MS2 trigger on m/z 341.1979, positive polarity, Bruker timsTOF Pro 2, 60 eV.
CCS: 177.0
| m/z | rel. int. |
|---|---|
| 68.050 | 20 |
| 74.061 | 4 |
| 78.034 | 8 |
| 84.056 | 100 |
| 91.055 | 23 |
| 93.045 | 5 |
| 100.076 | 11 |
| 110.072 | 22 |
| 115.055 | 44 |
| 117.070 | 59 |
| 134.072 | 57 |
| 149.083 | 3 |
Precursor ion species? [M+H]+
Q: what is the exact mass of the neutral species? 340.1899
Calculated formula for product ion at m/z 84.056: C3H6N3+
Name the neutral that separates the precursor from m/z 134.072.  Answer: C12H17NO2
What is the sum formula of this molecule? C19H24N4O2
2D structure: COC1CC(c2nc(C)n[nH]2)N(C(=O)CCC=Cc2ccccc2)C1
